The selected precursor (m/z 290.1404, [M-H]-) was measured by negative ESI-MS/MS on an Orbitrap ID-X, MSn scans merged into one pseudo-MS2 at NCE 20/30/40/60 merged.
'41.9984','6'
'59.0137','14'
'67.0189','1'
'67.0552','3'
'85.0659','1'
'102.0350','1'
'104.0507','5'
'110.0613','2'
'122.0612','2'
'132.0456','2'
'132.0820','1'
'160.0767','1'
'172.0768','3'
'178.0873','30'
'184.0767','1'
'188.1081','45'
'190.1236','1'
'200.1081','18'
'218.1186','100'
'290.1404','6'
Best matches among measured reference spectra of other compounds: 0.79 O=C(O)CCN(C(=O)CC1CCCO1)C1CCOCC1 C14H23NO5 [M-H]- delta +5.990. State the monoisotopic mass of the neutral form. 291.1471. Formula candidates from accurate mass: C13H22FNO5 (-1.8 ppm), C9H18F5N5 (-1.9 ppm), C16H21NO4 (+2.1 ppm), C17H17N5 (-2.5 ppm), C14H26FNS2 (-4.8 ppm); 7 CHNOPSFCl formulas within 5 ppm. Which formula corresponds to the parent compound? C16H21NO4. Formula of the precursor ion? C16H20NO4-. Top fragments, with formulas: 218.1186 C13H16NO2-; 188.1081 C12H14NO-; 178.0873 C10H12NO2-. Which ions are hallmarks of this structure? 59.0137 = acetate or sugar cross-ring ion; 41.9984 = cyanate. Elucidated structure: O=C(O)CCN(Cc1ccccc1)C(=O)C1CCOCC1.
